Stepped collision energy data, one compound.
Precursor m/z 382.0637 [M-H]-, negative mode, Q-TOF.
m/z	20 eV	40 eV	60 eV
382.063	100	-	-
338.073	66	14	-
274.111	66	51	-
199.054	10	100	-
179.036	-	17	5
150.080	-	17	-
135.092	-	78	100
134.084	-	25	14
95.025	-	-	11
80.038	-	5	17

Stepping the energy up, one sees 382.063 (C16H17ClN3O4S-) lose its lead to 135.092 (C8H11N2-).
{"fragments": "338.073 C15H17ClN3O2S-, 199.054 C8H11N2O2S-, 135.092 C8H11N2-, 80.038 C4H4N2-", "formula": "C16H18ClN3O4S", "name": "4-chloro-2-{N-methyl-5-methyl-5H,6H,7H,8H-imidazo[1,2-a]pyridine-2-sulfonamido}benzoic acid", "smiles": "CC1CCCc2nc(S(=O)(=O)N(C)c3cc(Cl)ccc3C(=O)O)cn21"}
